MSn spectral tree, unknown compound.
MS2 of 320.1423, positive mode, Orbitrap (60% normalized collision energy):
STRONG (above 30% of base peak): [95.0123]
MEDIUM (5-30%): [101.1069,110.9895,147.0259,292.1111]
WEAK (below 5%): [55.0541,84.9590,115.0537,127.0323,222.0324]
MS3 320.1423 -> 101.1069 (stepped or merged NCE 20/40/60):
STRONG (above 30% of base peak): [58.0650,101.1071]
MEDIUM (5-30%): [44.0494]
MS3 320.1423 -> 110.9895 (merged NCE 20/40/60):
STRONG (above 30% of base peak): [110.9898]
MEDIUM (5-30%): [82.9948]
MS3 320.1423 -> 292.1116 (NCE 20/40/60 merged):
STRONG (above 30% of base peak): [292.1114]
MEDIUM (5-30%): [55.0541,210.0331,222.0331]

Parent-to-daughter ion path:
C16H22N3O2S+ -(C11H9NO2S)-> C5H13N2+
C16H22N3O2S+ -(C11H19N3O)-> C5H3OS+
C16H22N3O2S+ -(C2H4)-> C14H18N3O2S+
Adduct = [M+H-H2O]+
Formula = C16H23N3O3S
Smiles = CCN1CCN(S(=O)(=O)c2ccc(N3CCCC3=O)cc2)CC1
